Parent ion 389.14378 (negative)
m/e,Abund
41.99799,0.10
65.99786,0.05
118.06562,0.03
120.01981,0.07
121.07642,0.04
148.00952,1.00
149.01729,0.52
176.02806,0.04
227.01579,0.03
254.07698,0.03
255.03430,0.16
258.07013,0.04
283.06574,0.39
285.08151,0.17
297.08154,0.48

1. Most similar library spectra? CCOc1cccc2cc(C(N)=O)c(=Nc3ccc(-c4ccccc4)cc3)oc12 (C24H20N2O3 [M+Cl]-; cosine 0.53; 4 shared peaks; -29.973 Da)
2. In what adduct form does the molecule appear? [M-H]-
3. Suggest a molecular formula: C22H22N4OS
4. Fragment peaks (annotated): 297.08154 C15H13N4OS-; 285.08151 C14H13N4OS-; 283.06574 C14H11N4OS-; 258.07013 C13H12N3OS-; 255.03430 C12H7N4OS-; 227.01579 C11H5N3OS-; 41.99799 CNO-
5. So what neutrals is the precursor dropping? C7H8 (toluene) to 297.08154
6. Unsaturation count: 14
7. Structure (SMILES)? CCCc1[nH]n(-c2nc3ccccc3s2)c(=O)c1C=NCCc1ccccc1
8. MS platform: Orbitrap ID-X
9. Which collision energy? NCE 60
